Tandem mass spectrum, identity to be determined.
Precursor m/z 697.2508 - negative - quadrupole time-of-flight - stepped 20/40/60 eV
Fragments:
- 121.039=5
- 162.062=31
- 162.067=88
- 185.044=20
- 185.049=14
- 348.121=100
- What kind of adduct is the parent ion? [2M-H]-
- Predicted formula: C17H15N7O2
- Compound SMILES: Cc1cnn(Cc2cc(C(=O)Nc3cccc(-c4nnc[nH]4)c3)no2)c1
